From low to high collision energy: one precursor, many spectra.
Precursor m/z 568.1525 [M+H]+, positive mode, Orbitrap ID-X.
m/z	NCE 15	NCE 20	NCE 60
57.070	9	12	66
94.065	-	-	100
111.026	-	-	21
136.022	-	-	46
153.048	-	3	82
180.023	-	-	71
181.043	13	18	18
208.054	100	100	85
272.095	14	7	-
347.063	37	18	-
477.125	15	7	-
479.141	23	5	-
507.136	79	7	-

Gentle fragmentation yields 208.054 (C9H10N3OS+) as the main ion, while stronger fragmentation makes 94.065 (C6H8N+) the main ion.
- Top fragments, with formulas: 507.136 C22H27N4O6S2+; 479.141 C21H27N4O5S2+; 477.125 C21H25N4O5S2+; 347.063 C15H15N4O2S2+; 272.095 C12H18NO4S+; 208.054 C9H10N3OS+; 181.043 C8H9N2OS+; 180.023 C7H6N3OS+
- Which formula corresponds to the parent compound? C23H29N5O8S2
- Which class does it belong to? Beta lactams
- What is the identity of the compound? Cefcapene pivoxil
- Structure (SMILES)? CCC=C(C(=O)NC1C(=O)N2C(C(=O)OCOC(=O)C(C)(C)C)=C(COC(N)=O)CSC12)c1csc(N)n1
